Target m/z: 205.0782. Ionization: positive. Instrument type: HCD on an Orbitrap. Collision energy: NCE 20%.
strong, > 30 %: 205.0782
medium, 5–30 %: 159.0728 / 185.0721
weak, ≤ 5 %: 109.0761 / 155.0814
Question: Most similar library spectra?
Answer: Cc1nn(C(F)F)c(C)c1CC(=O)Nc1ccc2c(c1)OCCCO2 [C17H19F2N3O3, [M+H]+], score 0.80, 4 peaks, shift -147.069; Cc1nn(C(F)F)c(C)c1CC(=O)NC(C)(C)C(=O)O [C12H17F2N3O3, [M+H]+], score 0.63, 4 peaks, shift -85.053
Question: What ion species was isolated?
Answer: [M+H]+
Question: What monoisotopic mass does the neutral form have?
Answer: 204.0710
Question: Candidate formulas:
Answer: C8H10F2N2O2 (-0.5 ppm), C13H13Cl (+1.7 ppm), C10H14ClFO (-3.9 ppm); 4 CHNOPSFCl formulas within 5 ppm
Question: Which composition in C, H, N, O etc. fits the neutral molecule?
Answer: C8H10F2N2O2
Question: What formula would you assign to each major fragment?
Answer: 185.0721 C8H10FN2O2+, 159.0728 C7H9F2N2+
Question: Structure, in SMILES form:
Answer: Cc1nn(C(F)F)c(C)c1CC(=O)O
